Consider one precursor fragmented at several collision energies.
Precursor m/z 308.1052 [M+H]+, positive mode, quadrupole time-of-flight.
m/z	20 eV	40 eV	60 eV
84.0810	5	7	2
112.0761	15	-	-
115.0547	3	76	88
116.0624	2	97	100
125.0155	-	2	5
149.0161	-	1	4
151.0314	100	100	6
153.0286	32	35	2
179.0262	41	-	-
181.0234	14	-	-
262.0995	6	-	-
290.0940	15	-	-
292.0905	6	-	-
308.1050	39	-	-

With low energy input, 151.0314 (C9H8Cl+) is the prominent product ion; with high energy input, 116.0624 (C9H8+) is.
Question: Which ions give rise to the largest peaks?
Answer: 290.0940 C16H17ClNO2+, 179.0262 C10H8ClO+, 151.0314 C9H8Cl+, 116.0624 C9H8+, 115.0547 C9H7+, 112.0761 C6H10NO+
Question: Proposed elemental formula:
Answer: C16H18ClNO3
Question: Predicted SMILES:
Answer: O=C(O)C1CCCN(C(=O)C2(c3ccc(Cl)cc3)CC2)C1
Question: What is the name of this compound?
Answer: 1-[1-(4-chlorophenyl)cyclopropanecarbonyl]piperidine-3-carboxylic acid
